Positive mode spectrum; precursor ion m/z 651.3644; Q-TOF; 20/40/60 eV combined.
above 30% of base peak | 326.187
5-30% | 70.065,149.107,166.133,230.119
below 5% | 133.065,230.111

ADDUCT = [2M+H]+
FORMULA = C19H23N3O2
PRECURSOR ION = C38H47N6O4+
FRAGMENTS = 326.187 C19H24N3O2+; 230.119 C14H16NO2+; 166.133 C9H16N3+; 149.107 C9H13N2+; 133.065 C9H9O+; 70.065 C4H8N+
SMILES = Cc1n[nH]c(C)c1C1CCCN1C(=O)Cc1ccc2c(c1)CCO2
